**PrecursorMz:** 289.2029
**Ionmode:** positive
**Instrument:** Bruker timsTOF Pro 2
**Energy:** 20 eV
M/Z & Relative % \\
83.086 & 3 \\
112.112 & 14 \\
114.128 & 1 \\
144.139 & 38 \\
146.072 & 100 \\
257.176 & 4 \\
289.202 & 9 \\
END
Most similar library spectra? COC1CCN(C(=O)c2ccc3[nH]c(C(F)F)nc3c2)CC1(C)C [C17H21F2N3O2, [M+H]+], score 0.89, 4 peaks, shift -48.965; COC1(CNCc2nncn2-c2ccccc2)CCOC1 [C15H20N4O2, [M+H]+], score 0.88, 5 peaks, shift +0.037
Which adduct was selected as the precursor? [M+H]+
Neutral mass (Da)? 288.1950
MolecularFormula: C16H24N4O
Key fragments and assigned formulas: 146.072 C8H8N3+; 144.139 C8H18NO+; 112.112 C7H14N+
Output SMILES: COC(CNCc1nncn1-c1ccccc1)CC(C)C
